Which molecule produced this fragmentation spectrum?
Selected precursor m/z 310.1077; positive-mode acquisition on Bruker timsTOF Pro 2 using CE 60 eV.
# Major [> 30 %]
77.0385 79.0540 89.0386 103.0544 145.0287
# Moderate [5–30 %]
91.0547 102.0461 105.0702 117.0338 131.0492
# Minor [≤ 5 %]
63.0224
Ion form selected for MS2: [M+H]+. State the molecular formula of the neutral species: C18H15NO4. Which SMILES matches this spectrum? O=C(O)c1ccc(CCNC(=O)c2coc3ccccc23)cc1.
